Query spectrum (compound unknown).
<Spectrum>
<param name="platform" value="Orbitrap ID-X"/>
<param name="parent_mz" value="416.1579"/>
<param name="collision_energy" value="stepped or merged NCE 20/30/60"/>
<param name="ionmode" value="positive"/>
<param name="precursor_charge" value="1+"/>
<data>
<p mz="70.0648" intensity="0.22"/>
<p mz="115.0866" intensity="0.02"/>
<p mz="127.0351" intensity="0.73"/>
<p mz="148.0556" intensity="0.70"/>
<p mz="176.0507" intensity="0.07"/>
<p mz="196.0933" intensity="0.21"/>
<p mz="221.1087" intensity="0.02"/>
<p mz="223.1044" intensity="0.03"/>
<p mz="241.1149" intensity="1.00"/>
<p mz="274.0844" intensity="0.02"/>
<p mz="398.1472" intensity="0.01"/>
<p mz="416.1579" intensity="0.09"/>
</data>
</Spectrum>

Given [M+H]+, one obtains M = 416.1579 - 1.0073 = 415.1506 Da.
Elemental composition C22H20F3N3O2 (-0.3 ppm, RDBE 13), picked from 71 formulas within 5 ppm.
Key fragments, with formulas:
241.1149 C12H15F2N2O+, loss of C10H6FNO
196.0933 C11H12F2N+, loss of C11H9FN2O2
176.0507 C10H7FNO+, loss of C12H14F2N2O
148.0556 C9H7FN+, loss of C13H14F2N2O2
127.0351 C7H5F2+, loss of C15H16FN3O2
70.0648 C4H8N+, loss of C18H13F3N2O2
Product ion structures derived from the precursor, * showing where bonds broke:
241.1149 *NC1CCCN(Cc2ccc(F)cc2F)C1=O
176.0507 *C(=O)Cc1c[nH]c2ccc(F)cc12
148.0556 *Cc1c[nH]c2ccc(F)cc12
127.0351 *Cc1ccc(F)cc1F
Confirmed: O=C(Cc1c[nH]c2ccc(F)cc12)NC1CCCN(Cc2ccc(F)cc2F)C1=O (C22H20F3N3O2).
